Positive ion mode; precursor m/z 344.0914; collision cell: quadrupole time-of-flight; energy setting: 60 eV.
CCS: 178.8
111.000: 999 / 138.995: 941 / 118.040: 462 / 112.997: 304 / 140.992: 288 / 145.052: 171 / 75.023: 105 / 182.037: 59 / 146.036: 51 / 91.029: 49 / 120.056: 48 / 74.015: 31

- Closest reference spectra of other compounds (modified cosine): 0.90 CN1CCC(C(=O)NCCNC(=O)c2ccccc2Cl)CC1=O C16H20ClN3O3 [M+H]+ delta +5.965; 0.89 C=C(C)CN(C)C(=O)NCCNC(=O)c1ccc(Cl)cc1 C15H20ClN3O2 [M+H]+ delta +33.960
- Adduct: [M+H]+
- So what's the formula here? C16H14ClN5O2
- Elemental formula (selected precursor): C16H15ClN5O2+
- Which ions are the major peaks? 138.995 C7H4ClO+, 118.040 C6H4N3+, 111.000 C6H4Cl+
- What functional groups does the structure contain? amide; benzene ring; imidazole; aryl chloride
- Suggested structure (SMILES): O=C(NCCNC(=O)c1nccn2ccnc12)c1ccc(Cl)cc1
